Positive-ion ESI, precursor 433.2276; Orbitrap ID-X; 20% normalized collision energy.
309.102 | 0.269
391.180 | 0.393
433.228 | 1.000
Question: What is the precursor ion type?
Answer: [M+H]+
Question: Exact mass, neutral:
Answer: 432.2195
Question: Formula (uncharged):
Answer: C22H32N4O3S
Question: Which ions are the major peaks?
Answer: 391.180 C19H27N4O3S+, 309.102 C13H17N4O3S+
Question: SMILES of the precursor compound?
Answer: CCN(C1CCCCC1)S(=O)(=O)c1ccc(C(=O)Nc2cc(C)nn2C(C)C)cc1
